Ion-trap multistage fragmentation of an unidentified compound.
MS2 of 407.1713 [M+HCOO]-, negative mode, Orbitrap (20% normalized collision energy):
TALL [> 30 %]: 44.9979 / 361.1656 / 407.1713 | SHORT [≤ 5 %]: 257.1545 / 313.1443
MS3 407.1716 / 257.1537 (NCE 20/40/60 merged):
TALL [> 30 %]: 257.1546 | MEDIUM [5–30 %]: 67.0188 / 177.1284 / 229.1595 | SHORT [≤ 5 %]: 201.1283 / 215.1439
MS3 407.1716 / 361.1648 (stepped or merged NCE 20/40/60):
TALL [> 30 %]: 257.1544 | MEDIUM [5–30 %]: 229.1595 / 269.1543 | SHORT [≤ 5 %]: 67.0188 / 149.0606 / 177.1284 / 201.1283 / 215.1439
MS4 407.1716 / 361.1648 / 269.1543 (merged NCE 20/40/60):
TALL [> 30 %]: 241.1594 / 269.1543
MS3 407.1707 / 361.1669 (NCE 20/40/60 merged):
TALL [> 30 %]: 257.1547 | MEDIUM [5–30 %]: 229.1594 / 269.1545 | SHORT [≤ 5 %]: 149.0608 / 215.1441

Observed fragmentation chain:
C21H27O8-, minus C4H6O6 gives C17H21O2-
C21H27O8-, minus CH2O2 gives C20H25O6-, minus C2H4O4 gives C18H21O2-
formula	C20H26O6
np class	Terpenoids / Diterpenoids / Secokaurane diterpenoids
smiles	C=C1C(=O)C23CC1CC(O)C2C12COC(O)C1C(C)(C)CCC2OC3=O
name	Nodosin
